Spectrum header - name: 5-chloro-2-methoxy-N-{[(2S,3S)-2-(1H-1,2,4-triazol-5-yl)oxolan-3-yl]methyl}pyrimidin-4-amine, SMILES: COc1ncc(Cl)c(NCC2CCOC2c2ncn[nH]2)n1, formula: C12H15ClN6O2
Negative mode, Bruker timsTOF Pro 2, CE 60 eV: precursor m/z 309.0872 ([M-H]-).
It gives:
# Large, >30%
107.0131
# Medium, 5-30%
158.0134 [C5H5ClN3O-], 108.0572 [C5H6N3-], 142.9895, 122.0364 [C5H4N3O-]
# Small, <5%
125.9866 [C4HClN3-], 72.9728
CCS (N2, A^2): 169.0
